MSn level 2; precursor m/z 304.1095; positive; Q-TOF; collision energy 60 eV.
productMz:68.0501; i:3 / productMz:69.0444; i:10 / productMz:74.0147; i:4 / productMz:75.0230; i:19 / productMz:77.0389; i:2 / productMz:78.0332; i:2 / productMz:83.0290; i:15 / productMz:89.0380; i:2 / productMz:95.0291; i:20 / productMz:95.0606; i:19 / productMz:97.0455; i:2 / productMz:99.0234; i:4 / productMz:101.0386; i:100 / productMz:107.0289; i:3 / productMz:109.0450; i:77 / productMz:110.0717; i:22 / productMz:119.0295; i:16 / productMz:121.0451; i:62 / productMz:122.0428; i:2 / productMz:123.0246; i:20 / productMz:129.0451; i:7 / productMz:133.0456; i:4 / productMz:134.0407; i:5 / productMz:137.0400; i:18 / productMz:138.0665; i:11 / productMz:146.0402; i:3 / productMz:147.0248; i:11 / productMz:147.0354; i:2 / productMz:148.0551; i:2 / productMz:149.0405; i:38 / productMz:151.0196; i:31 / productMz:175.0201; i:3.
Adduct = [M+H]+
Formula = C15H14FN3O3
Fragments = 151.0196 C8H4FO2+, 149.0405 C9H6FO+, 123.0246 C7H4FO+, 121.0451 C8H6F+, 110.0717 C5H8N3+, 109.0450 C7H6F+, 101.0386 C8H5+, 95.0291 C6H4F+
Smiles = Cc1n[nH]c(C)c1NC(=O)C1Cc2ccc(F)cc2C(=O)O1
Name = N-(3,5-dimethyl-1H-pyrazol-4-yl)-7-fluoro-1-oxo-3,4-dihydro-1H-2-benzopyran-3-carboxamide
